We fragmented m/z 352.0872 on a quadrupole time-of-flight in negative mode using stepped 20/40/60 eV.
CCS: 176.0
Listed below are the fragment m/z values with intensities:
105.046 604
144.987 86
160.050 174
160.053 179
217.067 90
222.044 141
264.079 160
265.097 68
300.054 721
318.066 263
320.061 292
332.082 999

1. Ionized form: [M-H]-
2. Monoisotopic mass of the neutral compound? 353.0942
3. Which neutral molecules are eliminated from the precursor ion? FH (hydrogen fluoride) to 332.082
4. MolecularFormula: C16H17ClFN3O3
5. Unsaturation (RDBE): 9
6. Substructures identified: amide; methoxy; benzene ring; pyrrolidine; imidazole; aryl fluoride; aryl chloride
7. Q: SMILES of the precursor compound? COc1cc(Cl)c(F)c(C(=O)N2CC(OC)CC2c2ncc[nH]2)c1
